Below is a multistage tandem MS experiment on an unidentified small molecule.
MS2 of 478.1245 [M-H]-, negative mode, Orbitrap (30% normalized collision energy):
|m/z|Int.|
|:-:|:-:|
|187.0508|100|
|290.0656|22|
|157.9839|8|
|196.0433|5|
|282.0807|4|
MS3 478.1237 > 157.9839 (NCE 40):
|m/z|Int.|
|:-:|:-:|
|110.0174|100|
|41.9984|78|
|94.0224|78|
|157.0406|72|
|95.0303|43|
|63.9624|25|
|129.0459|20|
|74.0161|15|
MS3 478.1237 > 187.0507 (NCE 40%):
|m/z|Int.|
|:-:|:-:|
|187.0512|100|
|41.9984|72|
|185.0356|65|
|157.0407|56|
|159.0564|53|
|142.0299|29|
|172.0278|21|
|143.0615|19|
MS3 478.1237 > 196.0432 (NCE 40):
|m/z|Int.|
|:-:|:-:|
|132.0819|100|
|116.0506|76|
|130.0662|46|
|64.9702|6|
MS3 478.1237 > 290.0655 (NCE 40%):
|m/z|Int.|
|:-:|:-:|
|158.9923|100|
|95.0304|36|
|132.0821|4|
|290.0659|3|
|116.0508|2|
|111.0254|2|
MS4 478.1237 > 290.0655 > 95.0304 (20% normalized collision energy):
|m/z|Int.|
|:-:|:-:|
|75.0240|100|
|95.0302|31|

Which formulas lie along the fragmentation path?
C25H21FN3O4S- -(C15H14FNO2S)-> C10H7N2O2-
C25H21FN3O4S- -(C16H11FN2O2)-> C9H10NO2S-
C25H21FN3O4S- -(C10H8N2O2)-> C15H13FNO2S- -(C9H9NO2S)-> C6H4F-
Proposed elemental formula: C25H22FN3O4S. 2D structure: CC1Cc2ccccc2N1S(=O)(=O)c1ccc(F)c(C(=O)Nc2ccc3c(c2)CCC(=O)N3)c1.
